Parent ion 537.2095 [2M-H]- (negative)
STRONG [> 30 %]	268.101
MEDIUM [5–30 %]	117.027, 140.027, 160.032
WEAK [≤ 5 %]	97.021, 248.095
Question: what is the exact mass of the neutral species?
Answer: 269.1088
Question: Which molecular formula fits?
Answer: C11H13F2N5O
Question: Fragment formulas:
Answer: 268.101 C11H12F2N5O-; 140.027 C5H3FN3O-; 117.027 C4H3F2N2-
Question: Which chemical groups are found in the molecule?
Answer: amide; pyrazole
Question: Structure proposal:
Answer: c1(C(=O)NCc2c(C)n[nH]c2C)cc(C(F)F)[nH]n1
Question: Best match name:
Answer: 5-(difluoromethyl)-N-[(3,5-dimethyl-1H-pyrazol-4-yl)methyl]-1H-pyrazole-3-carboxamide
Question: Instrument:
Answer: Bruker timsTOF Pro 2
Question: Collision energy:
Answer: stepped 20/40/60 eV
Question: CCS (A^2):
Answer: 228.5
